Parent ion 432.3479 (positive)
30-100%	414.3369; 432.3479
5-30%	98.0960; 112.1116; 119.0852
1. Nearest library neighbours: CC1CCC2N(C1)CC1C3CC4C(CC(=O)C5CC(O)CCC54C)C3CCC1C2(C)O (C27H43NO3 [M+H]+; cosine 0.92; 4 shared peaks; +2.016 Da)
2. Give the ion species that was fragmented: [M+H]+
3. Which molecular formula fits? C27H45NO3
4. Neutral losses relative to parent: H2O (water) to 414.3369
5. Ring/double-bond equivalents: 6
6. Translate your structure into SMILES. CC1CCC2N(C1)CC1C3CC4C(CC(O)C5CC(O)CCC54C)C3CCC1C2(C)O
7. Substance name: Peimine
8. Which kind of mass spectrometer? Orbitrap ID-X
9. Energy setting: stepped or merged NCE 20/60
